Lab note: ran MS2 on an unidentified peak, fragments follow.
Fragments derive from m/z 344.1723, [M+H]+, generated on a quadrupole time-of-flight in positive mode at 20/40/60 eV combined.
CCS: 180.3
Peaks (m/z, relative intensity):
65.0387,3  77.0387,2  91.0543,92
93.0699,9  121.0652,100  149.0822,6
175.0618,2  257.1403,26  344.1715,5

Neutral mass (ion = [M+H]+): 344.1723 - 1.0073 = 343.1650 Da.
Of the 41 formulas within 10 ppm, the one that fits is C17H21N5O3 (+1.7 ppm, RDBE 10).
Peak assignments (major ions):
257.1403 C14H17N4O+, loss of C3H5NO2
149.0822 C7H9N4+, loss of C10H13NO3
121.0652 C8H9O+, loss of C9H13N5O2
93.0699 C7H9+, loss of C10H13N5O3
91.0543 C7H7+, loss of C10H15N5O3; benzyl/tropylium
Fragment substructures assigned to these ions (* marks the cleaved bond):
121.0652 *Cc1ccccc1OC
93.0699 *Cc1ccccc1*
91.0543 *Cc1ccccc1*
Correct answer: COc1ccccc1CN(CCO)C(=O)Nc1ccn(CCC#N)n1 with formula C17H21N5O3
